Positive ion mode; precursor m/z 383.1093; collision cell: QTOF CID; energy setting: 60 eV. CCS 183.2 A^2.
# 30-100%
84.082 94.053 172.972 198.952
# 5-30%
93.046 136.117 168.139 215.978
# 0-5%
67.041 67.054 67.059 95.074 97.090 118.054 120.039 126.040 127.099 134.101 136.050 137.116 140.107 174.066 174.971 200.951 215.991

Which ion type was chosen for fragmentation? [M+H]+
Monoisotopic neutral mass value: 382.1004
Ion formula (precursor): C16H24BrN4O2+
What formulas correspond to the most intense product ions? 215.978 C6H7BrN3O+; 198.952 C6H4BrN2O+; 172.972 C5H6BrN2+; 94.053 C5H6N2+; 84.082 C5H10N+
How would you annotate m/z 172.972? C5H6BrN2+
Which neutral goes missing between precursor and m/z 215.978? C10H17NO
Candidate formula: C16H23BrN4O2
Rings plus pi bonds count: 7
What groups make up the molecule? methoxy, tertiary amine, urea, pyridine, pyrrolidine, aryl bromide
Deduced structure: COC1CCN(C2CCCC2NC(=O)Nc2ccncc2Br)C1
